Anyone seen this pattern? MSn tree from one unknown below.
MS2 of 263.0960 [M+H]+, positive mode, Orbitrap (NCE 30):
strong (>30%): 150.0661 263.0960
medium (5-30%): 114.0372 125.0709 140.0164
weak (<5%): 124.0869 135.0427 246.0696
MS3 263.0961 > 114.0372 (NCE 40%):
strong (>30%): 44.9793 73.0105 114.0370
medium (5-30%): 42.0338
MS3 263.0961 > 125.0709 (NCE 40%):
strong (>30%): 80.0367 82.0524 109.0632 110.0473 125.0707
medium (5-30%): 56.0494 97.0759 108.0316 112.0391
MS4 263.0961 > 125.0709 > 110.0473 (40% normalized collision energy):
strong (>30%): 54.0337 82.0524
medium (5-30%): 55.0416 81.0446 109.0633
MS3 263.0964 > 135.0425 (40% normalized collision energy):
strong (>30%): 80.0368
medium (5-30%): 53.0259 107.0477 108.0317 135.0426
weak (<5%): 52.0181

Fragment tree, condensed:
C12H15N4OS+ -(C7H7N3O)-> C5H8NS+
C12H15N4OS+ -(C6H10NS)-> C6H5N3O+
FORMULA	C12H14N4OS
SMILES	CNc1ccc(NC(=O)c2sc(C)nc2C)cn1
